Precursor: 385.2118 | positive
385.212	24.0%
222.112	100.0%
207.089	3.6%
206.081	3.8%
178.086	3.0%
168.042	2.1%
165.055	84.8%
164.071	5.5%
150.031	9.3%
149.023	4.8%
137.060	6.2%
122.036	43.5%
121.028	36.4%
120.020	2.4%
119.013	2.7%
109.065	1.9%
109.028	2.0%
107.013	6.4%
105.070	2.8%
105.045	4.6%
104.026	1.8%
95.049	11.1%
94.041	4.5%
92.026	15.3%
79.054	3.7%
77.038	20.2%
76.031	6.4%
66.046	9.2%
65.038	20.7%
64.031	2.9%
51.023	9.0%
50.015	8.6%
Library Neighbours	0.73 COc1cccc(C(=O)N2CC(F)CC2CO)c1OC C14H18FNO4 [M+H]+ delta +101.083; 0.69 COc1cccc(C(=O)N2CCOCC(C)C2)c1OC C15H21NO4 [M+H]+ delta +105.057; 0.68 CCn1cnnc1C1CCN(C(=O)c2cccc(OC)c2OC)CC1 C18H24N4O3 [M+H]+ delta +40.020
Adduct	[M+H]+
Candidate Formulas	C22H28N2O4 (-1.0 ppm), C17H31F3N2O2S (-3.4 ppm), C15H33FN4O2S2 (+4.2 ppm); 30 CHNOPSFCl formulas within 5 ppm
Formula	C22H28N2O4
Fragments	222.112 C12H16NO3+, 165.055 C9H9O3+, 122.036 C7H6O2+, 121.028 C7H5O2+, 65.038 C5H5+
Groups	amide, methoxy, tertiary amine, benzene ring, morpholine
Smiles	C(CCN1CCOC(c2ccccc2)C1)NC(=O)c1cccc(OC)c1OC
Instrument	Orbitrap ID-X, MSn scans merged into one pseudo-MS2
Collision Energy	stepped or merged NCE 20/30/40/45/60
